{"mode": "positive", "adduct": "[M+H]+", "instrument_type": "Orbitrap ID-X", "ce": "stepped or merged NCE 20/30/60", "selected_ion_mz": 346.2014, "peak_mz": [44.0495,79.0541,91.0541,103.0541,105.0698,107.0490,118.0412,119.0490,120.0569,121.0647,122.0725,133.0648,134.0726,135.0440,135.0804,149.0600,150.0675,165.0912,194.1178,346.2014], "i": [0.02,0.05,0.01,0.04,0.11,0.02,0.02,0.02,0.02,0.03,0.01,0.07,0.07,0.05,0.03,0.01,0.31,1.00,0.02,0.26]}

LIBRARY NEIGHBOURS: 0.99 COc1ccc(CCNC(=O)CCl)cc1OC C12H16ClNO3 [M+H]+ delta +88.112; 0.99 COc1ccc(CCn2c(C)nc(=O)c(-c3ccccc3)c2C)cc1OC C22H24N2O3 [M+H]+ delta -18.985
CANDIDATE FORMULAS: C20H27NO4 (+0.3 ppm), C17H28FNO5 (-3.0 ppm), C10H28FN7O3S (-5.0 ppm); 16 CHNOPSFCl formulas within 5 ppm
FORMULA: C20H27NO4
FRAGMENTS: 165.0912 C10H13O2+; 150.0675 C9H10O2+; 105.0698 C8H9+
DIAGNOSTIC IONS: 121.0647 = methoxybenzyl
CLASS: Methoxybenzenes
GROUPS: alcohol, methoxy, secondary amine, benzene ring
SMILES: COc1ccc(CCNCC(O)COc2cccc(C)c2)cc1OC
NAME: Bevantolol
